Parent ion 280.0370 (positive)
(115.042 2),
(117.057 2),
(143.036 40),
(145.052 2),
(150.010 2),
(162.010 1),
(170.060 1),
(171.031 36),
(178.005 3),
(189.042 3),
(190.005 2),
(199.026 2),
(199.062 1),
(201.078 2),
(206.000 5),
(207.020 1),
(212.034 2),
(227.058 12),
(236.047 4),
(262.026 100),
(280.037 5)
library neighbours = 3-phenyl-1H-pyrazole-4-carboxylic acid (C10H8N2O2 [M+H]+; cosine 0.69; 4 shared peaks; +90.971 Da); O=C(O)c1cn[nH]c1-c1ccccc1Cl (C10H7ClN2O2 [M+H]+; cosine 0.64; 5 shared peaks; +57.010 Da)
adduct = [M+H]+
formula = C13H10ClNO4
smiles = O=C(O)c1c[nH]cc1-c1cc(Cl)c2c(c1)OCCO2
name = 4-(8-chloro-2,3-dihydro-1,4-benzodioxin-6-yl)-1H-pyrrole-3-carboxylic acid
instrument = Orbitrap ID-X
collision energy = NCE 15/20/60 merged
